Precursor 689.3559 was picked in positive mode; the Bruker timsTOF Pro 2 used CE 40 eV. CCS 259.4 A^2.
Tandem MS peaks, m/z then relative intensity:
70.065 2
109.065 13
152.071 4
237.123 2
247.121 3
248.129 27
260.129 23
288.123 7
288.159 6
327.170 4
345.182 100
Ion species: [2M+H]+
Elemental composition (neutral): C19H24N2O4
Annotate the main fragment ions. 345.182 C19H25N2O4+; 327.170 C19H23N2O3+; 288.123 C16H18NO4+; 260.129 C15H18NO3+; 248.129 C14H18NO3+; 152.071 C8H10NO2+; 109.065 C7H9O+
Structure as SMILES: C1CCC2C1C2C(=O)Nc1ccc(OC)c(OCC(=O)NC2CC2)c1
